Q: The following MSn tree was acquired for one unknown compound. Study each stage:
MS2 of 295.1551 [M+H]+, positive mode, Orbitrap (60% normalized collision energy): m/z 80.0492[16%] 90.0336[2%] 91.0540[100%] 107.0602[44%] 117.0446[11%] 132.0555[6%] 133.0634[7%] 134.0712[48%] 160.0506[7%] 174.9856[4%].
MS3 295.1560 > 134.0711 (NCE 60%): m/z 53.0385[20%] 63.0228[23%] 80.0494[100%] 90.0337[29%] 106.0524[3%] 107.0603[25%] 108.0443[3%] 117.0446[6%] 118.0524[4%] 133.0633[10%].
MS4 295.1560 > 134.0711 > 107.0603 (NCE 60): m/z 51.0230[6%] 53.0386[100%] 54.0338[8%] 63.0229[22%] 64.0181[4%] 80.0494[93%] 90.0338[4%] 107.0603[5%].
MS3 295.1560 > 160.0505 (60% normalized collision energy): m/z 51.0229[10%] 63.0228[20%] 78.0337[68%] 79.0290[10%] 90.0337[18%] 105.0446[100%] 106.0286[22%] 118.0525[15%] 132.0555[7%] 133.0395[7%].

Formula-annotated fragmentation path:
C17H19N4O+ -(C10H11NO)-> C7H8N3+ -(CHN)-> C6H7N2+
C17H19N4O+ -(C9H13N)-> C8H6N3O+
Formula: C17H18N4O
Smiles: c1c(NC(=O)NCC(C)c2ccccc2)ccc2[nH]ncc12
